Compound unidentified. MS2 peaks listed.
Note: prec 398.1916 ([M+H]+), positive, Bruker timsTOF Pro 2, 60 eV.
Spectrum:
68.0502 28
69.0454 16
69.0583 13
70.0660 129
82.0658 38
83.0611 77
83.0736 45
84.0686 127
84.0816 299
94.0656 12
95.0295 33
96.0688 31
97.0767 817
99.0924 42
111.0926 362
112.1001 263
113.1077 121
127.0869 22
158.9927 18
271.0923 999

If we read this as [M+H]+, the neutral should be 398.1916 - 1.0073 = 397.1843 Da.
82 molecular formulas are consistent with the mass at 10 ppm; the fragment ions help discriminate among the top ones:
C12H28FN9OS2 +0.2 ppm, 100%
C19H28FN3O3S +2.0 ppm, 100%
C11H24FN9O6 +2.4 ppm, 100%
C16H27ClF3N5O -3.3 ppm, 100%
C16H26F3N3O5 +4.7 ppm, 100%
Explained-intensity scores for C19H28FN3O3S and C11H24FN9O6 are indistinguishable; the molecular formula is C19H28FN3O3S (+2.0 ppm, RDBE 7).
With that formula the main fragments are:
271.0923 C12H16FN2O2S+, loss of C7H13NO
112.1001 C6H12N2+, loss of C13H17FNO3S
111.0926 C6H11N2+, loss of C13H18FNO3S
97.0767 C5H9N2+, loss of C14H20FNO3S
84.0816 C5H10N+, loss of C14H19FN2O3S
Assigned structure CC(C(=O)NC1CCCCC1)N1CCN(S(=O)(=O)c2cccc(F)c2)CC1; molecular formula C19H28FN3O3S.
